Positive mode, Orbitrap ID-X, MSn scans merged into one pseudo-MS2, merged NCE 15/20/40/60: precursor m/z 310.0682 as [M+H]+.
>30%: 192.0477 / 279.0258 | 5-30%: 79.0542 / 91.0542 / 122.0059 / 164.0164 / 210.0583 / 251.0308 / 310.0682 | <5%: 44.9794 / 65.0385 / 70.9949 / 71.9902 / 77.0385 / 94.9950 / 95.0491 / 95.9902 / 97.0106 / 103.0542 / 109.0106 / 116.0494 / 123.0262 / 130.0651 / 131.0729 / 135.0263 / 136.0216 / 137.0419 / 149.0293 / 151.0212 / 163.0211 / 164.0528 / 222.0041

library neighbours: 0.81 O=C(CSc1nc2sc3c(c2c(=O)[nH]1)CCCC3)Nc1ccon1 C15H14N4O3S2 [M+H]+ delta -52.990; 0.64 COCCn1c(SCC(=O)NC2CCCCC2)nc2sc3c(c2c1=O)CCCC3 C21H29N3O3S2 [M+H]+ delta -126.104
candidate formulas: C13H15N3O2S2 (+1.1 ppm), C9H18ClF2NO4S (-1.3 ppm), C11H20NO3PS2 (-4.2 ppm), C10H13F2N3O4S (+4.7 ppm); 36 CHNOPSFCl formulas within 5 ppm
formula: C13H15N3O2S2
smiles: CNC(=O)CSc1nc2sc3c(c2c(=O)[nH]1)CCCC3
